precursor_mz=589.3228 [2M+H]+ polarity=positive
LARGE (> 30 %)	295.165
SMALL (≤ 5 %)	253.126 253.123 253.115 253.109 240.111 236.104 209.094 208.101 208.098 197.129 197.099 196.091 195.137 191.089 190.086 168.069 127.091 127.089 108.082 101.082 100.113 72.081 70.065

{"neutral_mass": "294.1580", "formula": "C15H22N2O4", "groups": "lactam; tertiary amine; piperazine", "smiles": "CC(C)N1C(=O)CN(Cc2cc(=O)c(O)co2)CC1(C)C", "instrument": "Bruker timsTOF Pro 2", "collision_energy": "20/40/60 eV combined", "ccs": "226.7"}
